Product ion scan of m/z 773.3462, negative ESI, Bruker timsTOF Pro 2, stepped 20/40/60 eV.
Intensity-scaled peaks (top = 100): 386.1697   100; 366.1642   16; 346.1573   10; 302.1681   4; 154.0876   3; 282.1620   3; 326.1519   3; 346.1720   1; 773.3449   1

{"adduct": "[2M-H]-", "neutral_mass": "387.1770", "formula": "C18H24F3N3O3", "smiles": "Cc1nn(CC(F)(F)F)c(C)c1C(C)C(=O)N1CCCC2(CC2C(=O)O)C1"}
